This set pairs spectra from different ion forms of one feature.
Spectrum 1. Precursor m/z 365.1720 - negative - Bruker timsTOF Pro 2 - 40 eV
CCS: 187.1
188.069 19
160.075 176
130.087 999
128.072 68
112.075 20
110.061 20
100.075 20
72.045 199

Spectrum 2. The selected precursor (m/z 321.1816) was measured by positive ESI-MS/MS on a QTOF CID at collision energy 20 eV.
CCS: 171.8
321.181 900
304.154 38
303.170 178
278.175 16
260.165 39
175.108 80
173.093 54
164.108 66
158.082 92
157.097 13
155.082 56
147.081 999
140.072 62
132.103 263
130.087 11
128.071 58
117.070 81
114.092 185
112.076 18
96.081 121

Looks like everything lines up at 320.1738 from 365.1720 as [M+HCOO]-, 320.1743 from 321.1816 as [M+H]+ neutral.
{"formula": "C17H24N2O4", "fragments": "from the [M+HCOO]- precursor, 160.075 C10H10NO-; 130.087 C6H12NO2-; 128.072 C6H10NO2-; 72.045 C3H6NO-", "name": "N-[(3,4-dihydro-1H-2-benzopyran-5-yl)methyl]-4-hydroxy-3-(hydroxymethyl)piperidine-1-carboxamide", "smiles": "O=C(NCc1cccc2c1CCOC2)N1CCC(O)C(CO)C1"}
